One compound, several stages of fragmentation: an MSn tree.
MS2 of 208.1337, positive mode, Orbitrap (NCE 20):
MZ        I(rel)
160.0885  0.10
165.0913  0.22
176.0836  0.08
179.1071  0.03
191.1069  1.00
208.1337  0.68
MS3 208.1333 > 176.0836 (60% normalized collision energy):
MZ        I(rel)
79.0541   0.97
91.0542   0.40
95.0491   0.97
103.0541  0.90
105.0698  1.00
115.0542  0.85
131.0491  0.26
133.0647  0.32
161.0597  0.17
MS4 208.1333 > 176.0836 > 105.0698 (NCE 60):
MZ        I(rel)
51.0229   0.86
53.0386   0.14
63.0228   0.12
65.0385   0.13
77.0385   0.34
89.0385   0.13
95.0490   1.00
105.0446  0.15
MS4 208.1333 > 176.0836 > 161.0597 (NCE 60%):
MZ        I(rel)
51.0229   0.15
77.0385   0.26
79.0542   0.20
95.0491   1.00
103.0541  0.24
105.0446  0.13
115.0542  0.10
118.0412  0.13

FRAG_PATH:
C12H18NO2+ -(CH6N)-> C11H12O2+ -(C3H3O2)-> C8H9+
C12H18NO2+ -(CH6N)-> C11H12O2+ -(CH3)-> C10H9O2+
adduct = [M+H]+
formula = C12H17NO2
class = Organoheterocyclic compounds > Tetrahydroisoquinolines
name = Salsolidine
smiles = COc1cc2c(cc1OC)C(C)NCC2
reported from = Alhagi maurorum
